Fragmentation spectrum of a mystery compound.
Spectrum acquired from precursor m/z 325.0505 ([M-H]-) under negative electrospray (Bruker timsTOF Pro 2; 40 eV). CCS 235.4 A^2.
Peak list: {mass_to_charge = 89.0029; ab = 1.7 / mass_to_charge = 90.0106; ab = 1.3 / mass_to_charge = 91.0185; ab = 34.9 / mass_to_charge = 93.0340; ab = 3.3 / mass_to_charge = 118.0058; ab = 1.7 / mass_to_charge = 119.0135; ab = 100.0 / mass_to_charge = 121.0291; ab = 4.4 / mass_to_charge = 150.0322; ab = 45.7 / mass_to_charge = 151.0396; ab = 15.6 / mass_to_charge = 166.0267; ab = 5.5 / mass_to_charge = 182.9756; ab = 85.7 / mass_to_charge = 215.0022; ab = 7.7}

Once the [M-H]- adduct is accounted for, M = 325.0505 + 1.0073 = 326.0578 Da.
Within 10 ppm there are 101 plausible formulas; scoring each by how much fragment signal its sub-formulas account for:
C12H20FO3PS2 +0.7 ppm, 100%
C12H12FN4O4P -0.7 ppm, 100%
C13H12ClFN4O3 -1.3 ppm, 100%
C13H14N2O6S +1.6 ppm, 100%
C11H19O7PS -3.5 ppm, 100%
In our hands C13H14N2O6S and C11H19O7PS covered the product ions equally; we went with C13H14N2O6S (+1.6 ppm, RDBE 8).
Interpreting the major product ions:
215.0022 C8H7O5S-, loss of C5H6N2O
182.9756 C7H3O4S-, loss of C6H10N2O2
151.0396 C8H7O3-, loss of C5H6N2O3S
150.0322 C8H6O3-, loss of C5H7N2O3S
121.0291 C7H5O2-, loss of C6H8N2O4S
119.0135 C7H3O2-, loss of C6H10N2O4S
91.0185 C6H3O-, loss of C7H10N2O5S
All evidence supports C13H14N2O6S with the connectivity COC(=O)c1cc(S(=O)(=O)Nc2c(C)noc2C)ccc1O.
